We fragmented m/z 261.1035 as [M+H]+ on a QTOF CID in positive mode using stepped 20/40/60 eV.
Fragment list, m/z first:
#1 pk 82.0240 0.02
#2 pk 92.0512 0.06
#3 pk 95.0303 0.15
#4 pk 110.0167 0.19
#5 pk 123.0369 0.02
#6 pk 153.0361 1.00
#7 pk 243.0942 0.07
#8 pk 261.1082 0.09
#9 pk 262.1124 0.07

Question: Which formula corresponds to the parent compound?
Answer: C14H13FN2O2
Question: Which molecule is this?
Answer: 2-fluoro-4-methoxy-N-[(pyridin-2-yl)methyl]benzamide
Question: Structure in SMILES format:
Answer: COc1ccc(C(=O)NCc2ccccn2)c(F)c1
